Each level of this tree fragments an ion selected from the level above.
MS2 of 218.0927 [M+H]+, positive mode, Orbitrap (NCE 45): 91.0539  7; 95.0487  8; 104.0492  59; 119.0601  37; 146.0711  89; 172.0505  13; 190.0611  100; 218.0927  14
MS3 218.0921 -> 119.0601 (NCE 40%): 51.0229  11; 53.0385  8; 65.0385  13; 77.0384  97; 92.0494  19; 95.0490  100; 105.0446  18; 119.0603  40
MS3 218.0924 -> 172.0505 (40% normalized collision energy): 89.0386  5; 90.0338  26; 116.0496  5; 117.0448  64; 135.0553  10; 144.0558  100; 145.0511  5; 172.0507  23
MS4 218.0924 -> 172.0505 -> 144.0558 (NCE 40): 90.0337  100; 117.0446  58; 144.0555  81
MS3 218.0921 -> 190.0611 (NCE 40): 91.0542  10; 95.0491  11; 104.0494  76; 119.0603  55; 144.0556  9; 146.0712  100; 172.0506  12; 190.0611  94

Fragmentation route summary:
C11H12N3O2+ -(C2H6O)-> C9H6N3O+ -(CO)-> C8H6N3+
C11H12N3O2+ -(C2H4)-> C9H8N3O2+
1. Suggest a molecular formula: C11H11N3O2
2. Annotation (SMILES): CCn1cnnc1-c1ccc(C(=O)O)cc1
